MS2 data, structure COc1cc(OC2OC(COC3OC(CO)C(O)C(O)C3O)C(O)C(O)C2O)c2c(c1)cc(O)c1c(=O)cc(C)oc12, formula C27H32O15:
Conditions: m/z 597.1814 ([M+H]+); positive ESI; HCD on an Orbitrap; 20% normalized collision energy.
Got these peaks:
273.0759 (999, C15H13O5+), 435.1285 (704, C21H23O10+), 145.0493 (22, C6H9O4+)
